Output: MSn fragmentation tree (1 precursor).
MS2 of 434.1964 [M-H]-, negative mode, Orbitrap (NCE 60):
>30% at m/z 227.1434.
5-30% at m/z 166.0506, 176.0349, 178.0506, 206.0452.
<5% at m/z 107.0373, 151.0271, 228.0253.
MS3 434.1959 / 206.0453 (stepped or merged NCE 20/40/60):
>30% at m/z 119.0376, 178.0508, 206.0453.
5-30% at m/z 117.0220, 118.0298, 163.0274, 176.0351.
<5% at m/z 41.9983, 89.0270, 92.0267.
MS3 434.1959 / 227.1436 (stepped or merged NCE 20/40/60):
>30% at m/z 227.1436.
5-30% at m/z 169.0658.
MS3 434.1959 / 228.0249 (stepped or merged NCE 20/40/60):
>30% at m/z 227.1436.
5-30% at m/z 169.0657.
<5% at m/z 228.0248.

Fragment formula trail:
C26H28NO5-, minus C16H20O gives C10H8NO4-
C26H28NO5-, minus C10H9NO4 gives C16H19O-
1. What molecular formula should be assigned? C26H29NO5
2. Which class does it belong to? Benzoic acids and derivatives
3. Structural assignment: COC(=O)c1ccc(O)c(NC(=O)COc2ccc(C34CC5CC(CC(C5)C3)C4)cc2)c1
